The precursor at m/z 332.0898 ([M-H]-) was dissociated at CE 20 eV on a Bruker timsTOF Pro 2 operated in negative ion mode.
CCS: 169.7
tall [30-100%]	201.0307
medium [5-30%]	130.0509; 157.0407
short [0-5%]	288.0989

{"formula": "C15H15N3O6", "smiles": "C(=O)(O)C1COCCN1C(=O)Cn1c(=O)[nH]c2ccccc2c1=O"}
